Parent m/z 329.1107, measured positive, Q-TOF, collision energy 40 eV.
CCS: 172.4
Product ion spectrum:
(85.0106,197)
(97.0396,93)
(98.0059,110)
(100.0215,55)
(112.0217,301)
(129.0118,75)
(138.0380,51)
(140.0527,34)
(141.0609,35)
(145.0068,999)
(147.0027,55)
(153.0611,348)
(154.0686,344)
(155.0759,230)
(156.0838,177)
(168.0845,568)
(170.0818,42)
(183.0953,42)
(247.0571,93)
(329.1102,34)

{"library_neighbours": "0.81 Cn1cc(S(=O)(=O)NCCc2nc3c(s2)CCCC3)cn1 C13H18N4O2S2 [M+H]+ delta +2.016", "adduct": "[M+H]+", "formula": "C13H20N4O2S2", "smiles": "Cn1cc(S(=O)(=O)NCCc2csc(C(C)(C)C)n2)cn1"}
